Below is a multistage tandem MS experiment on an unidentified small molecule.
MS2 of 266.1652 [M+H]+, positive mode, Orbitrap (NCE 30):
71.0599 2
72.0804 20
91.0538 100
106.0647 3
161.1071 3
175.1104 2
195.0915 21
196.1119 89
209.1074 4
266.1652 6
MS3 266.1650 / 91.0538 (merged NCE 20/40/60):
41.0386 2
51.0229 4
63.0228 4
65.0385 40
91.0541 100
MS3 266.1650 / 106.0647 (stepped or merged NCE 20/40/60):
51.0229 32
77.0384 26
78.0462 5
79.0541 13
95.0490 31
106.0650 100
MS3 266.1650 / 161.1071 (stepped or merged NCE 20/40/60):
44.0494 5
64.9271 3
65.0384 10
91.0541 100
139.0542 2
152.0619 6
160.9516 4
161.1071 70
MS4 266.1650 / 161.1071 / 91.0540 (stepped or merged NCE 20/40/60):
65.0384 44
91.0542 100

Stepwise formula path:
C17H20N3+, minus C10H13N3 gives C7H7+
C17H20N3+, minus C10H12N2 gives C7H8N+
C17H20N3+, minus C7H7N gives C10H13N2+, minus C3H6N2 gives C7H7+
{"formula": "C17H19N3", "class": "Phenylmethylamines", "name": "antazoline", "smiles": "c1ccc(CN(CC2=NCCN2)c2ccccc2)cc1"}
